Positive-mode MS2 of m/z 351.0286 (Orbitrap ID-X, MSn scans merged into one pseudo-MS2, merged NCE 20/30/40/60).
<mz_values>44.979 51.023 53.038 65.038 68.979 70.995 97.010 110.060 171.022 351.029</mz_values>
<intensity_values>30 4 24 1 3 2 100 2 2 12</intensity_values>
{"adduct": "[M+H]+", "formula": "C15H14N2O2S3", "groups": "sulfonamide, pyridine, thiophene", "smiles": "O=S(=O)(c1cccs1)N(Cc1ccsc1)Cc1ccccn1"}
